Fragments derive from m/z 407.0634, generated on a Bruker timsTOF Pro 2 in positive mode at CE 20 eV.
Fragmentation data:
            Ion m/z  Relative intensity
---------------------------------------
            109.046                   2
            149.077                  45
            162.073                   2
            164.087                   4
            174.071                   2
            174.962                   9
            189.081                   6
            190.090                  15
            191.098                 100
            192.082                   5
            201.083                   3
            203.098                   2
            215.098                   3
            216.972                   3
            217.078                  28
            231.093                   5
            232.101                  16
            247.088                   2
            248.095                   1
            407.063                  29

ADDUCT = [M+H]+
FORMULA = C19H16ClFN2O3S
SMILES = Cc1ccc(F)cc1C1(c2noc(CS(=O)(=O)c3ccc(Cl)cc3)n2)CC1
